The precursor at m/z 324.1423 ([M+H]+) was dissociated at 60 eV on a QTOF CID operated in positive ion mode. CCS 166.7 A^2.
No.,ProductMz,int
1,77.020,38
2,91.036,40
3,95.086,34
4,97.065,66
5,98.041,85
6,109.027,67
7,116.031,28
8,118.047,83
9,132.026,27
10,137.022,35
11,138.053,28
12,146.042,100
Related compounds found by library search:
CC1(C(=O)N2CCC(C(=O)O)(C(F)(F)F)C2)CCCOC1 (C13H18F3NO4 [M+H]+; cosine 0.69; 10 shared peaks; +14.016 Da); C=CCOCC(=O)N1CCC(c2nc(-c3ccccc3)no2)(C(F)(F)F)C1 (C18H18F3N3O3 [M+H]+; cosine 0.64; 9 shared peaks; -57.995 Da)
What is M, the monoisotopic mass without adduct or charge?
323.1344
Proposed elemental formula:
C14H20F3NO4
Annotated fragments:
146.042 C6H6F2NO+, 137.022 C5H4F3O+, 118.047 C5H6F2N+, 109.027 C4H4F3+, 97.065 C6H9O+, 95.086 C7H11+, 91.036 C4H5F2+, 77.020 C3H3F2+
Elucidated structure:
CC1OC(C)C(C(=O)N2CCC(C(=O)O)(C(F)(F)F)C2)C1C
Name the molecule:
3-(trifluoromethyl)-1-(2,4,5-trimethyloxolane-3-carbonyl)pyrrolidine-3-carboxylic acid
